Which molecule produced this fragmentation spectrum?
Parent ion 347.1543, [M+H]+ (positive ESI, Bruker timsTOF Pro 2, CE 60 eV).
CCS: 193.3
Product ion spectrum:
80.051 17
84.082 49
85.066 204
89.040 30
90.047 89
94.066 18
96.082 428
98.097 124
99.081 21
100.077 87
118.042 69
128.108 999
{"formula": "C17H22N4O2S", "smiles": "c1(CN2CCCC(OC)C2)nnc(C(=O)Nc2ccc(C)cc2)s1"}
